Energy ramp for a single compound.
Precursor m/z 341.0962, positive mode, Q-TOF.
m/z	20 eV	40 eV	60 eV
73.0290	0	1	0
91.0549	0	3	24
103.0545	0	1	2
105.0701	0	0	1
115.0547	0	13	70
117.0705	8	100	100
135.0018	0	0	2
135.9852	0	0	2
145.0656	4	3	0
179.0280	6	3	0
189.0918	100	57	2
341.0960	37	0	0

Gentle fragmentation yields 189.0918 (C12H13O2+) as the main ion, while stronger fragmentation makes 117.0705 (C9H9+) the main ion.
- What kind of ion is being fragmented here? [M+H]+
- Peak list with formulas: 189.0918 C12H13O2+, 117.0705 C9H9+, 115.0547 C9H7+, 91.0549 C7H7+
- Predicted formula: C18H16N2O3S
- Predicted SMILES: O=C(OCCn1cnc2ccsc2c1=O)C1(c2ccccc2)CC1
